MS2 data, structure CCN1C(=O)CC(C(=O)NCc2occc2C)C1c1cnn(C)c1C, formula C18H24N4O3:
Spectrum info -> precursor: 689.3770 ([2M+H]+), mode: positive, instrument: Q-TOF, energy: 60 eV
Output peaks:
(234.126 : 100) / (206.129 : 61) <C11H16N3O+> / (95.051 : 29) <C6H7O+> / (208.146 : 25) <C11H18N3O+> / (135.092 : 25) <C8H11N2+> / (163.089 : 19) / (204.064 : 6) <C11H10NO3+> / (227.119 : 5) / (229.133 : 5) / (84.081 : 3) <C5H10N+> / (272.141 : 3) <C15H18N3O2+>
Collision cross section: 273.8
